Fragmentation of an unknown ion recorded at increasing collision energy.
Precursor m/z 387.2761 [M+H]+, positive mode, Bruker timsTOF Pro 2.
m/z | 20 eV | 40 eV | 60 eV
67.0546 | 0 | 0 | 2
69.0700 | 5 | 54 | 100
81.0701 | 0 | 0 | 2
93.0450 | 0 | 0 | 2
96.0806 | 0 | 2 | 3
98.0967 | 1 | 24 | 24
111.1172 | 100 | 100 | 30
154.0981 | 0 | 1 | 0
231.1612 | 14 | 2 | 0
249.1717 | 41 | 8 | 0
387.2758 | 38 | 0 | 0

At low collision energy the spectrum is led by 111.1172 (C8H15+); at high energy, 69.0700 (C5H9+) takes over.
Question: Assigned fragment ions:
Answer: 249.1717 C13H21N4O+; 231.1612 C13H19N4+; 111.1172 C8H15+; 98.0967 C6H12N+; 69.0700 C5H9+
Question: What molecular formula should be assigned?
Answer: C22H34N4O2
Question: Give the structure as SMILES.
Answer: CC(=O)N(Cc1cncnc1)C1CCCN(C(=O)C(C)(C)C2CCCC2)CC1
